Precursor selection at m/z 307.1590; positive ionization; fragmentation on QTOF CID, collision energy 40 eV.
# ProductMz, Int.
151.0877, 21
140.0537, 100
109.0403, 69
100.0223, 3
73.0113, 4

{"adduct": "[M+H]+", "formula": "C15H22N4OS", "rdbe": "7", "smiles": "CC(C)n1ncc(C(=O)NC(C)(C)c2ncc(C)s2)c1C"}
